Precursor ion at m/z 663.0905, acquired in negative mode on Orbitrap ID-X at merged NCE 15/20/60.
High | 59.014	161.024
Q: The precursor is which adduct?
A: [M+Cl]-
Q: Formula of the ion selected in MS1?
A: C33H24ClO13-
Q: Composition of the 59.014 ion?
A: C2H3O2-
Q: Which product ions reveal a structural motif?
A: 59.014 = acetate or sugar cross-ring ion
Q: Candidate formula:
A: C33H24O13
Q: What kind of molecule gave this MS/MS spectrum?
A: Phenylpropanoids and polyketides > Coumarins and derivatives > Coumarin glycosides
Q: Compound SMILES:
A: CC1OC(Oc2ccc3ccc(=O)oc3c2-c2c(O)ccc3cc(Oc4ccc5ccc(=O)oc5c4)c(=O)oc23)C(O)C(O)C1O
Q: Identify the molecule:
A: Edgeworoside A
Q: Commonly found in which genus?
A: Edgeworthia
